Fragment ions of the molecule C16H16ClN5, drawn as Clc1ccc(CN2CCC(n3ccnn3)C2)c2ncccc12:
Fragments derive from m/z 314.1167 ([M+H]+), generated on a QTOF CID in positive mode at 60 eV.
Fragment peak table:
114.047:7 140.050:8[C10H6N+] 141.058:100[C10H7N+] 150.013:3 164.026:3[C9H7ClN+] 176.027:42[C10H7ClN+] 191.037:4[C10H8ClN2+]
